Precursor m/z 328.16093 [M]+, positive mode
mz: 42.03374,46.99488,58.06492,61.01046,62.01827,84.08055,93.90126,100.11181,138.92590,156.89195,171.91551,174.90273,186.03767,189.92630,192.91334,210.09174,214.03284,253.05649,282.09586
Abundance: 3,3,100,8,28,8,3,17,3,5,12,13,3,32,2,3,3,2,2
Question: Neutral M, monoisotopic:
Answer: 328.1609
Question: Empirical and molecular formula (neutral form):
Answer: C19H24N2OS
Question: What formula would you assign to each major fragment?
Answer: 100.11181 C6H14N+, 84.08055 C5H10N+, 58.06492 C3H8N+
Question: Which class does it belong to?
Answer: Organoheterocyclic compounds > Benzothiazines > Phenothiazines
Question: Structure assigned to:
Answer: Levomepromazine
Question: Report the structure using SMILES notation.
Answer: COc1ccc2c(c1)N(CC(C)CN(C)C)c1ccccc1S2
Question: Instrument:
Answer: Orbitrap ID-X
Question: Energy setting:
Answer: 60% (normalized)
